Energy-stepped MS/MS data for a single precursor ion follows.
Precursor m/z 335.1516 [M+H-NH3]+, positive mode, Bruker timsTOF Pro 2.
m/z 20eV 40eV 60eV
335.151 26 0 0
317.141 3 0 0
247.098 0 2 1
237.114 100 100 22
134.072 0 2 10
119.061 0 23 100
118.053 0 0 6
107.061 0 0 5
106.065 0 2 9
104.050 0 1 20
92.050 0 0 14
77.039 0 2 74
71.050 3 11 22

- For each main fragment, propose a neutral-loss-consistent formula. 119.061 C7H7N2+, 104.050 C7H6N+, 92.050 C6H6N+, 77.039 C6H5+, 71.050 C4H7O+
- Give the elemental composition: C19H21N5O2
- Which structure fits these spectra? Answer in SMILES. C1(Cn2ccnc2)CC(O)C(NC(=O)c2cccc(-c3cc[nH]n3)c2)C1
- Best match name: rac-N-[(1R,2R)-2-hydroxy-4-[(1H-imidazol-1-yl)methyl]cyclopentyl]-3-(1H-pyrazol-3-yl)benzamide
